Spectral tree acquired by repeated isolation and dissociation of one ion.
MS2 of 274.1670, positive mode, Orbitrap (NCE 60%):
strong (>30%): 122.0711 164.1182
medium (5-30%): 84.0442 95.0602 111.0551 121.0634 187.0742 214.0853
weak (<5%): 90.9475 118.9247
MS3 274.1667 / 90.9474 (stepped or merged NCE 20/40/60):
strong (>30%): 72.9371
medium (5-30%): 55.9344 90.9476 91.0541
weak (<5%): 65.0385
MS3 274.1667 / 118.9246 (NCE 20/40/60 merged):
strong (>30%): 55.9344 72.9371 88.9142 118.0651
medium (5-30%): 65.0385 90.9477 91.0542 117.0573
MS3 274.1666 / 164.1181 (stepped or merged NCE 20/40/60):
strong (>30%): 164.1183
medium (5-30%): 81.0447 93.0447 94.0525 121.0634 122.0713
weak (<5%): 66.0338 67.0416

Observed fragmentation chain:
C14H20N5O+, minus C5H6N2O gives C9H14N3+
adduct: [M+H]+
formula: C14H19N5O
smiles: Cc1cc(=O)[nH]c(CNc2cc(CC(C)C)ncn2)n1
